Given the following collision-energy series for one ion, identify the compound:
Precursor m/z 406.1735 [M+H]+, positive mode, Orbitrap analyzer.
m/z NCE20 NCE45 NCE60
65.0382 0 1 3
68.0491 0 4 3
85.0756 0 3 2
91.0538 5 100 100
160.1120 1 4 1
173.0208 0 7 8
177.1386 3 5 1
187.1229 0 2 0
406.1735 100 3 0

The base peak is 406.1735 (C21H23F3N3O2+) when the collision energy is low and 91.0538 (C7H7+) when it is high.
MS2 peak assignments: 91.0538 C7H7+. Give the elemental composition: C21H22F3N3O2. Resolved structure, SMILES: O=C(CNC(=O)c1cccc(C(F)(F)F)c1)NC1CCN(Cc2ccccc2)C1.
